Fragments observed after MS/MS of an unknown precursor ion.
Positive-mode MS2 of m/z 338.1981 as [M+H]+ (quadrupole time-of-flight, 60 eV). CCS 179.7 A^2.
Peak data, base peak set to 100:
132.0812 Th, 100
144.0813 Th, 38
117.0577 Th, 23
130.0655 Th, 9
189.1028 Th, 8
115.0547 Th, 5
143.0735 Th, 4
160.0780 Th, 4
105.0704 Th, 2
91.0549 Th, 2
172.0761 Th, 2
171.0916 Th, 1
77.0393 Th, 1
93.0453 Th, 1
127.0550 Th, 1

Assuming [M+H]+, subtracting the adduct gives 338.1981 - 1.0073 = 337.1908 Da for the neutral.
10 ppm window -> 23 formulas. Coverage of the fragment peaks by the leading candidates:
C19H23N5O +1.7 ppm, 97%
C16H24FN5O2 -1.7 ppm, 97%
C17H28N3O2P -3.2 ppm, 98%
C16H27N5OS -8.3 ppm, 99%
Equal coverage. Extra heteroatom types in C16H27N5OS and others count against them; C19H23N5O stands (+1.7 ppm, RDBE 11).
Top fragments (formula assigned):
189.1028 C11H13N2O+, loss of C8H11N3
144.0813 C10H10N+, loss of C9H14N4O
143.0735 C10H9N+, loss of C9H15N4O
132.0812 C9H10N+, loss of C10H14N4O
130.0655 C9H8N+, loss of C10H16N4O
117.0577 C8H7N+, loss of C11H17N4O
115.0547 C9H7+, loss of C10H17N5O
The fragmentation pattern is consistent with NC(=O)C1CCN(Cc2nnc(C3CC3)n2C2CC2)c2ccccc21, formula C19H23N5O.
